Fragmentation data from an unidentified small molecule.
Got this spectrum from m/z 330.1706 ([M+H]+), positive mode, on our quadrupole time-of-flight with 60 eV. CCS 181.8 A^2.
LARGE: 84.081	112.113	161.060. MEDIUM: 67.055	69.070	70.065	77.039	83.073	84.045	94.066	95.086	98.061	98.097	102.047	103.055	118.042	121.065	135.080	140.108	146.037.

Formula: C19H23NO4
Rdbe: 9
Smiles: CCC1CCCCN1C(=O)Cc1cc(=O)oc2cc(OC)ccc12
Name: 4-[2-(2-ethylpiperidin-1-yl)-2-oxoethyl]-7-methoxy-2H-chromen-2-one
